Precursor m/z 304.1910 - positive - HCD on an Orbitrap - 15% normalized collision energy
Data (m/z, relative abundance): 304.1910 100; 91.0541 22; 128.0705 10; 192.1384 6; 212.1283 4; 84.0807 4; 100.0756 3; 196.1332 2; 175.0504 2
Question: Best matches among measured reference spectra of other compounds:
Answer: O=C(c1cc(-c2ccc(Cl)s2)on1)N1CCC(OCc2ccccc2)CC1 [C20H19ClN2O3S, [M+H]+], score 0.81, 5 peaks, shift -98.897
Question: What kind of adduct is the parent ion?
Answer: [M+H]+
Question: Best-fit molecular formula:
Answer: C18H25NO3
Question: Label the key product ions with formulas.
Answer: 212.1283 C11H18NO3+; 192.1384 C12H18NO+; 128.0705 C6H10NO2+; 91.0541 C7H7+; 84.0807 C5H10N+
Question: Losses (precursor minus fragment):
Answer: C7H8 (toluene) to 212.1283
Question: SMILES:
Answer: O=C(C1CCCOC1)N1CCC(OCc2ccccc2)CC1
